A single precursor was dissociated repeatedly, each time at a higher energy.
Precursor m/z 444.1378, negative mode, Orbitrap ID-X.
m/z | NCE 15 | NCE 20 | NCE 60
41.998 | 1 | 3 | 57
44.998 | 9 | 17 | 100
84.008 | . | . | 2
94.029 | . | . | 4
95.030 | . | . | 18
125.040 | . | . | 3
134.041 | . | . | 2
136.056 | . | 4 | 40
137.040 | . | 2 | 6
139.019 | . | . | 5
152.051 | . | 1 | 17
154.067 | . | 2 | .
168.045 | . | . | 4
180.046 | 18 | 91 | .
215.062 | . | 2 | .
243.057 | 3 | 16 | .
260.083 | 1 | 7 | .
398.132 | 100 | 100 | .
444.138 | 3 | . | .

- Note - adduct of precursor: [M+HCOO]-
- Give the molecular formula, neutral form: C21H19F2N3O3
- Structure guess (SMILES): O=C(NCc1ccc(Oc2cccnc2)c(F)c1)NCC(O)c1ccc(F)cc1
